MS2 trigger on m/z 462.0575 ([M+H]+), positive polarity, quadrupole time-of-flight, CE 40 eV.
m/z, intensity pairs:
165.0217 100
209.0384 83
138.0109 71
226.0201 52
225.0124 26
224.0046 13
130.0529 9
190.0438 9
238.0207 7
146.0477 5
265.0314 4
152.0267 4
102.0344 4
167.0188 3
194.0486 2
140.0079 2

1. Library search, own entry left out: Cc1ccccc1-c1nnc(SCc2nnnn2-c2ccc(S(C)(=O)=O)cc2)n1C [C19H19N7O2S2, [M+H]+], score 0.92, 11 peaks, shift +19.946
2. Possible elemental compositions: C18H16ClN7O2S2 (+1.5 ppm), C17H9F2N7O7 (-6.4 ppm), C24H13FNO6P (+8.2 ppm); 378 CHNOPSFCl formulas within 10 ppm
3. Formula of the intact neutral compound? C18H16ClN7O2S2
4. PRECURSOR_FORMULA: C18H17ClN7O2S2+
5. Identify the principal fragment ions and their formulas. 238.0207 C10H9ClN3S+, 226.0201 C9H9ClN3S+, 224.0046 C9H7ClN3S+, 190.0438 C9H8N3S+
6. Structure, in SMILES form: Cn1c(SCc2nnnn2-c2ccc(S(C)(=O)=O)cc2)nnc1-c1ccccc1Cl
